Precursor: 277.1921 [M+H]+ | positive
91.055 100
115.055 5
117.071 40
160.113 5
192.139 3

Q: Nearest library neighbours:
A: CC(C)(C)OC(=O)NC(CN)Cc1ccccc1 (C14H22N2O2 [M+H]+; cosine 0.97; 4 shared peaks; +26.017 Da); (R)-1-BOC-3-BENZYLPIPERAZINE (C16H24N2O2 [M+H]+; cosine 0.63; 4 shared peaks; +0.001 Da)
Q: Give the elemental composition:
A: C16H24N2O2
Q: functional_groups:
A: amide, methoxy, tertiary amine, benzene ring
Q: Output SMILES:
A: COCC(Cc1ccccc1)N(C)CC(=O)NC1CC1
Q: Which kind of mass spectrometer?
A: Bruker timsTOF Pro 2
Q: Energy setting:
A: 40 eV
Q: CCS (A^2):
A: 165.3
